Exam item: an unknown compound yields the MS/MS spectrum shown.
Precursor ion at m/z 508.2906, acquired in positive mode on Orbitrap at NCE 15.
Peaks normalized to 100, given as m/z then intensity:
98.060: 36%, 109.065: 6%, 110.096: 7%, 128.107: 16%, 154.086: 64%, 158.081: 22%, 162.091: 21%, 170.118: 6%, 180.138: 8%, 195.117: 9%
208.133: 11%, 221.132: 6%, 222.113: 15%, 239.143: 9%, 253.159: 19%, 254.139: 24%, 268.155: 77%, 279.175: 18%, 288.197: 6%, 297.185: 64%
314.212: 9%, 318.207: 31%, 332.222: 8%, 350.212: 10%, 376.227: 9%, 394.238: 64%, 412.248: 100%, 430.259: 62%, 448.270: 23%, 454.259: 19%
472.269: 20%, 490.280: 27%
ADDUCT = [M+H]+
FORMULA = C27H41NO8
SMILES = C(=CC(C)OC(C)=O)C(=O)NC1CC(C)C(CC=C(C)C=CC2OC(C)(O)CC3(CO3)C2O)OC1C
REPORTED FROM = Burkholderia thailandensis
